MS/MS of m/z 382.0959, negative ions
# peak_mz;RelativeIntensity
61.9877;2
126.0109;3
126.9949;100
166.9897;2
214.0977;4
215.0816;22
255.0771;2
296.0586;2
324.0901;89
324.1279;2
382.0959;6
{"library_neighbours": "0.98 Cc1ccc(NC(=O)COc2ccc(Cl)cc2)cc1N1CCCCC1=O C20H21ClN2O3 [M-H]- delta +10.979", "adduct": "[M-H]-", "formula": "C20H18ClN3O3", "fragments": "324.0901 C18H15ClN3O-, 214.0977 C12H12N3O-, 126.9949 C6H4ClO-", "smiles": "CCOc1ccc(-c2cccc(NC(=O)COc3ccc(Cl)cc3)c2)nn1", "instrument": "Orbitrap ID-X", "collision_energy": "NCE 30%"}
